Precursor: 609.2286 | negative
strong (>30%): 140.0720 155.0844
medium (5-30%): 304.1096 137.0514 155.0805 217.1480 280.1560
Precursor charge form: [2M-H]-. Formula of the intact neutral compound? C15H16FN3O3. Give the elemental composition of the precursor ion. C30H31F2N6O6-. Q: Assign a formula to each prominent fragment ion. 140.0720 C7H10NO2-, 137.0514 C7H6FN2-. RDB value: 9. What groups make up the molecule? carboxylic acid, tertiary amine, benzene ring, piperidine, aryl fluoride. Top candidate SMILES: O=C(O)C1CCCN(Cc2nc(-c3ccc(F)cc3)no2)C1. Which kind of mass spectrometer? Bruker timsTOF Pro 2. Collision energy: 60 eV. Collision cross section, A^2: 239.8.
